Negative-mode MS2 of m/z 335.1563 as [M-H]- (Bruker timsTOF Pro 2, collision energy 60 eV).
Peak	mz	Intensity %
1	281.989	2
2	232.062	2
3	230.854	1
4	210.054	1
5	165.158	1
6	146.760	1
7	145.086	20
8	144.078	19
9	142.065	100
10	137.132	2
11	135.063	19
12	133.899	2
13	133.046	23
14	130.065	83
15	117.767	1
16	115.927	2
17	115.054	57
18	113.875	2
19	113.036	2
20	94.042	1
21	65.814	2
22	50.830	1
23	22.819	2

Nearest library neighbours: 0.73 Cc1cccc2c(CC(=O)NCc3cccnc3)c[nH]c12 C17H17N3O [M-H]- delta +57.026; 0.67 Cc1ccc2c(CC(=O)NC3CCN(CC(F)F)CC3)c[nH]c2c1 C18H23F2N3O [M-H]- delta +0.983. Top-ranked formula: C21H21FN2O. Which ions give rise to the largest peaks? 142.065 C10H8N-, 135.063 C9H8F-, 133.046 C9H6F-, 130.065 C9H8N-, 115.054 C9H7-. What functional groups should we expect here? amide, benzene ring, indole, aryl fluoride. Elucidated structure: Cc1ccc2c(CC(=O)NCC3(c4cccc(F)c4)CC3)c[nH]c2c1.
